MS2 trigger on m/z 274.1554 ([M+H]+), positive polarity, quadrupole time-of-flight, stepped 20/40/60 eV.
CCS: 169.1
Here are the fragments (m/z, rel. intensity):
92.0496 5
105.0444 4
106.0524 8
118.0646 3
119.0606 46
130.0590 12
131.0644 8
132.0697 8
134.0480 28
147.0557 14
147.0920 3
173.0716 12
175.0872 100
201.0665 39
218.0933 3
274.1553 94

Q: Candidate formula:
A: C15H19N3O2
Q: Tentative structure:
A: CC(C)CNC(=O)c1ccc2[nH]c(=O)n(C3CC3)c2c1
